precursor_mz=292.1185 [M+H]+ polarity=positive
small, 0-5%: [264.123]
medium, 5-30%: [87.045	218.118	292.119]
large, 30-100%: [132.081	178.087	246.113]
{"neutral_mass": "291.1107", "formula": "C15H17NO5", "fragments": "246.113 C14H16NO3+, 178.087 C10H12NO2+, 132.081 C9H10N+", "smiles": "O=C(O)C1c2ccccc2CCN1C(=O)C1COCCO1", "name": "2-(1,4-dioxane-2-carbonyl)-1,2,3,4-tetrahydroisoquinoline-1-carboxylic acid", "instrument": "Bruker timsTOF Pro 2", "collision_energy": "20 eV", "ccs": "162.3"}
